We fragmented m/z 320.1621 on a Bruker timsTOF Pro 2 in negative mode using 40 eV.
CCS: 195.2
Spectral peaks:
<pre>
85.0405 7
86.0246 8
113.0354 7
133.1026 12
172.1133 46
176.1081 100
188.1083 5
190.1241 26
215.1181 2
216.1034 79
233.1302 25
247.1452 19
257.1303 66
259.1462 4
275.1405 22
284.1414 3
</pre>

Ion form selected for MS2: [M-H]-
Provide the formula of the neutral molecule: C16H23N3O4
Chemical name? 3-{2-[(4-tert-butylphenyl)formamido]acetamido}-2-hydroxypropanamide
Best-matching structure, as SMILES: CC(C)(C)c1ccc(C(=O)NCC(=O)NCC(O)C(N)=O)cc1
